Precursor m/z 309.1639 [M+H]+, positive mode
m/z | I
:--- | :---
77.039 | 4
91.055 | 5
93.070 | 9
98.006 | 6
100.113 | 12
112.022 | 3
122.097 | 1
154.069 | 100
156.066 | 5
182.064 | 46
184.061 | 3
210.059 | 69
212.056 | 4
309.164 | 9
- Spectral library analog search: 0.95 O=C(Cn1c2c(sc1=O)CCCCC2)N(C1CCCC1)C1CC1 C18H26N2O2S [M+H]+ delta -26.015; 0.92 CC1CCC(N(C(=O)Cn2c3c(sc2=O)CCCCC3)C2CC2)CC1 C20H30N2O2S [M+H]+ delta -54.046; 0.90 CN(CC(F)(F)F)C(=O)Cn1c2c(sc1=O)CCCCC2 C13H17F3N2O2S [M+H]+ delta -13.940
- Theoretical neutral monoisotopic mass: 308.1558
- What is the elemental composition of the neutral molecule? C16H24N2O2S
- Annotated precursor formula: C16H25N2O2S+
- What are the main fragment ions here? 210.059 C10H12NO2S+, 182.064 C9H12NOS+, 154.069 C8H12NS+
- Which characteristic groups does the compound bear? amide, thiazole
- Tentative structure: O=C(Cn1c2c(sc1=O)CCCCC2)N1CCCCCC1
- MS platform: Bruker timsTOF Pro 2
- Energy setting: 20/40/60 eV combined
- Collision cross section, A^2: 172.1
